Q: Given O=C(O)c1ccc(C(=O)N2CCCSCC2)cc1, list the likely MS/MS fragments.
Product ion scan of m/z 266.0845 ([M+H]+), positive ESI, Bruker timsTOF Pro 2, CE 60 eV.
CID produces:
DOMINANT [30-100%]: 65.0392 [C5H5+],75.0235 [C6H3+],93.0340 [C6H5O+],121.0288 [C7H5O2+]
INTERMEDIATE [5-30%]: 74.0159 [C6H2+],103.0184 [C7H3O+],149.0240 [C8H5O3+]
MINOR [0-5%]: 139.0393
Ion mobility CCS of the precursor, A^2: 161.4
